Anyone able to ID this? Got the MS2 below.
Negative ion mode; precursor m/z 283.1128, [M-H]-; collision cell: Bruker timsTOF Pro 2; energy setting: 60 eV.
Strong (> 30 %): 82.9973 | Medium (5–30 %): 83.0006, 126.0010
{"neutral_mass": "284.1195", "precursor_ion": "C13H19N2O3S-", "fragments": "126.0010 C5H4NOS-, 82.9973 C4H3S-", "formula": "C13H20N2O3S", "rdbe": "5", "groups": "amide; methoxy; thiophene", "smiles": "COC(CNC(=O)c1cc(C(N)=O)cs1)C(C)(C)C"}
